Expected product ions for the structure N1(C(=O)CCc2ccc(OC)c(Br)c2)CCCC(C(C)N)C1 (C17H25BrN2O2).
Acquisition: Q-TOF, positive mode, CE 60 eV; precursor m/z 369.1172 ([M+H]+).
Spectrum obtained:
77.039(0.08) (C6H5+)
84.082(0.06) (C5H10N+)
105.035(0.11) (C7H5O+)
112.113(0.24) (C7H14N+)
134.073(0.04) (C9H10O+)
198.976(1.00) (C8H8BrO+)
CCS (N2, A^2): 169.2
